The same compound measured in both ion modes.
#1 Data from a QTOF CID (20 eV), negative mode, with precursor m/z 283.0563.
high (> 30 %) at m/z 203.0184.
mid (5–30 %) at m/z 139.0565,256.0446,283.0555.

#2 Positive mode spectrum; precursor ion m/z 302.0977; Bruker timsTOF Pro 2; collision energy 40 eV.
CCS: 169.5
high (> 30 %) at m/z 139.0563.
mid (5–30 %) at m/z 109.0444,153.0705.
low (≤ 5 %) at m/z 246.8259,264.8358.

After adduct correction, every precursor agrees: 284.0636 from 283.0563 as [M-H]-; 284.0639 from 302.0977 as [M+NH4]+.
- Candidate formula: C12H13FN2O3S
- Interpreted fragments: from the [M+NH4]+ precursor, 139.0563 C8H8FO+; 109.0444 C7H6F+
- Translate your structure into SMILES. COc1ccc(S(=O)(=O)NC2(C#N)CC2)c(C)c1F
